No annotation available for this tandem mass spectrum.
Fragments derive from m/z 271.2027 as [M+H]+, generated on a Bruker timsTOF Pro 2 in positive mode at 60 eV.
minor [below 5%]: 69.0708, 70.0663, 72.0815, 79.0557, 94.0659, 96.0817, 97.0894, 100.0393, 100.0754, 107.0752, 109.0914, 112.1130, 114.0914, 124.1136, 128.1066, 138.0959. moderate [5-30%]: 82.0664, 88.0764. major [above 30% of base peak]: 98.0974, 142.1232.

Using [M+H]+, the arithmetic 271.2027 - 1.0073 gives 270.1954 Da for M.
Elemental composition C14H26N2O3 (+4.0 ppm, RDBE 3), picked from 5 formulas within 10 ppm.
Diagnostic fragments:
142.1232 C8H16NO+, loss of C6H11NO2
124.1136 C8H14N+, loss of C6H13NO3
100.0754 C5H10NO+, loss of C9H17NO2
98.0974 C6H12N+, loss of C8H15NO3
88.0764 C4H10NO+, loss of C10H17NO2
82.0664 C5H8N+, loss of C9H19NO3
69.0708 C5H9+, loss of C9H18N2O3
Identified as CC1CC(N(C)CC2CCN(CCO)CC2)C(=O)O1 (molecular formula C14H26N2O3).
